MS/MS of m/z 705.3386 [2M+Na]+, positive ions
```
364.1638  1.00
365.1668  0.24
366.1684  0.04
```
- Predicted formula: C19H23N3O3
- Instrument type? Bruker timsTOF Pro 2
- Collision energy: 20 eV
- Collision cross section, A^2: 269.7
